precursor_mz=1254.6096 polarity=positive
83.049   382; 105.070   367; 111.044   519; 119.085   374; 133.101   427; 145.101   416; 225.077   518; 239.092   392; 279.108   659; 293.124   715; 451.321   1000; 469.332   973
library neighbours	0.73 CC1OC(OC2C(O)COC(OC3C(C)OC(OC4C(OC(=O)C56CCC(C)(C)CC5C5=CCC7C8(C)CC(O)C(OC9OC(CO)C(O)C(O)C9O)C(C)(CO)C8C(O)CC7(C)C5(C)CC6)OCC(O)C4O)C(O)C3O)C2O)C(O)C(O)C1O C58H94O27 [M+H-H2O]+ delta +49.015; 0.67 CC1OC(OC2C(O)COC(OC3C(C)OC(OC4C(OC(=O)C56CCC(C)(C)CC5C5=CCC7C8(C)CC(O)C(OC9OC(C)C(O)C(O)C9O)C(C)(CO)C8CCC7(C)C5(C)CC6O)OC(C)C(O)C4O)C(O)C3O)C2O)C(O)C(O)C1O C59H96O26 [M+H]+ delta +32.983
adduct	[M+NH4]+
formula	C58H92O28
np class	Terpenoids > Triterpenoids > Oleanane triterpenoids
groups	carboxylic acid; ester; alcohol; glycoside
smiles	O(C1OCC(O)C(OC2OC(C)C(O)C(O)C2O)C1O)C1C(C)OC(OC2C(OC(=O)C34CCC(C)(C)CC3C3=CCC5C6(C)CC(O)C(OC7OC(C(=O)O)C(O)C(O)C7O)C(C)(CO)C6C(O)CC5(C)C3(C)CC4)OCC(O)C2O)C(O)C1O
name	Butyroside C
instrument	Orbitrap ID-X
collision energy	stepped or merged NCE 15/20/60
